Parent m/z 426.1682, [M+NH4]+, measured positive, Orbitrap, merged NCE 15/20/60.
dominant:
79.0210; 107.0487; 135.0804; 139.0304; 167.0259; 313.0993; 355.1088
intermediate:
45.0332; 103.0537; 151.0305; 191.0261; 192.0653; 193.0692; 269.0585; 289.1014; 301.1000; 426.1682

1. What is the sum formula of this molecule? C21H25ClO6
2. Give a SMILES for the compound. CCOc1ccc(Cc2cc(C3OC(CO)C(O)C(O)C3O)ccc2Cl)cc1
3. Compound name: Dapagliflozin
